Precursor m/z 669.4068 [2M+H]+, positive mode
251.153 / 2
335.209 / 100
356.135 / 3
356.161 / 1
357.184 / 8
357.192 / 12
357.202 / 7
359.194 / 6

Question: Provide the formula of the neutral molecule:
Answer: C17H26N4O3
Question: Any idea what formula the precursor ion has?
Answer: C34H53N8O6+
Question: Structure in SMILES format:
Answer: COc1cc(C(=O)N2CCC3(CCN(C(=O)CC(C)C)C3)C2)n[nH]1
Question: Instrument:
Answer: Bruker timsTOF Pro 2
Question: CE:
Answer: 40 eV
Question: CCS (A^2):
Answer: 252.7
